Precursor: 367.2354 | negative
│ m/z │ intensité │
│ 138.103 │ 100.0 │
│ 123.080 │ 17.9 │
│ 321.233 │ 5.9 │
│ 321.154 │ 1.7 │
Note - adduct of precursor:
[M+HCOO]-
Anyone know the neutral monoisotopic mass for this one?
322.2369
Give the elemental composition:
C17H30N4O2
What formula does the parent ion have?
C18H31N4O4-
What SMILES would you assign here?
CC(C)c1nn(C)cc1NC(=O)NCC(C)(C)C1CCOCC1
Instrument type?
Bruker timsTOF Pro 2
CE:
40 eV
Collision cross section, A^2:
197.0
